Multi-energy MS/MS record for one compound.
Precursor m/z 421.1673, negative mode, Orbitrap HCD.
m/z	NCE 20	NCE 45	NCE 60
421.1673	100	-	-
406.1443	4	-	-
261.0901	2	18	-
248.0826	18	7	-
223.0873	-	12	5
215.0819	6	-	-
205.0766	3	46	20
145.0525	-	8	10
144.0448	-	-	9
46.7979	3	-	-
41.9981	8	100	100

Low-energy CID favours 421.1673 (C26H21N4O2-), whereas high-energy CID favours 41.9981 (CNO-).
How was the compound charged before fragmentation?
[M-H]-
What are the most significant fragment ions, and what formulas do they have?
248.0826 C15H10N3O-, 205.0766 C14H9N2-, 41.9981 CNO-
Which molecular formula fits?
C26H22N4O2
Give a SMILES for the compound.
COc1ccc2[nH]cc(CCNC(=O)c3cc(-c4ccccn4)nc4ccccc34)c2c1
Which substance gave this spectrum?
N-[2-(5-METHOXY-1H-INDOL-3-YL)ETHYL]-2-(PYRIDIN-2-YL)QUINOLINE-4-CARBOXAMIDE
